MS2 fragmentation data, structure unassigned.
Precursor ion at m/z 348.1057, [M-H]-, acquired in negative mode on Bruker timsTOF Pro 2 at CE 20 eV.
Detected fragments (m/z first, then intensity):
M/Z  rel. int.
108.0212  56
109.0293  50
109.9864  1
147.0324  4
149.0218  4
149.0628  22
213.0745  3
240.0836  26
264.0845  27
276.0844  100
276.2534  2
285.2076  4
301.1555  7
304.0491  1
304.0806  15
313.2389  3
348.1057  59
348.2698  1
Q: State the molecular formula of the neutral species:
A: C18H17F2NO4
Q: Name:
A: N-{[4-(difluoromethoxy)phenyl]methyl}-3-methyl-2,3-dihydro-1,4-benzodioxine-2-carboxamide
Q: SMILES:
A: CC1Oc2ccccc2OC1C(=O)NCc1ccc(OC(F)F)cc1
